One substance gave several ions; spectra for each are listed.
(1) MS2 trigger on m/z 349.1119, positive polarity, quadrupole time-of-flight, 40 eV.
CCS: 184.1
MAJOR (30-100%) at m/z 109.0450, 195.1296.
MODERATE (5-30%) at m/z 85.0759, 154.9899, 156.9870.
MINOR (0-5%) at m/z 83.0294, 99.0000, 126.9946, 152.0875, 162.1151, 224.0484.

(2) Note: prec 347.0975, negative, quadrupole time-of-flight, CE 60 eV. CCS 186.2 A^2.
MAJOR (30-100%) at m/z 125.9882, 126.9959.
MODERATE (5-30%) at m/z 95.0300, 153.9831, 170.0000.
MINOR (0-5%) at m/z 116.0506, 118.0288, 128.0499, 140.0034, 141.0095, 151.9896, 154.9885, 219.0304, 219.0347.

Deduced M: 348.1046 from 349.1119 as [M+H]+; 348.1048 from 347.0975 as [M-H]-.
1. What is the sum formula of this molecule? C18H18ClFN2O2
2. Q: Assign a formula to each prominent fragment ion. from the [M+H]+ precursor, 195.1296 C11H16FN2+, 154.9899 C7H4ClO2+, 109.0450 C7H6F+, 85.0759 C4H9N2+
3. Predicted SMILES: O=C(c1cc(Cl)ccc1O)N1CCN(Cc2ccccc2F)CC1
